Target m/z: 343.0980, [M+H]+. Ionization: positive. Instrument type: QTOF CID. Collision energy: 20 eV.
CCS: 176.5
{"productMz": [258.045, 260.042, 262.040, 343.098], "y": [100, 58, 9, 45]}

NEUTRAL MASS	342.0902
FORMULA	C16H20Cl2N2O2
FRAGMENTS	258.045 C12H14Cl2NO+
RDBE	7
SMILES	O=C(NC1CC1)C1CCCN1CCOc1cc(Cl)ccc1Cl
